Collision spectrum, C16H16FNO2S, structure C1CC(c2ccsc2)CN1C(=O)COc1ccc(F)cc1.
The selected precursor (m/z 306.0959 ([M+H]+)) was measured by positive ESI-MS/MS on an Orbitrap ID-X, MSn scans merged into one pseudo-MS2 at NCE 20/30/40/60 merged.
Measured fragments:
strong (>30%): 110.0182 195.0711 306.0959
medium (5-30%): 43.0415 91.0541 97.0105 124.0339 125.0291 135.0261 136.0340 137.0418 154.0683
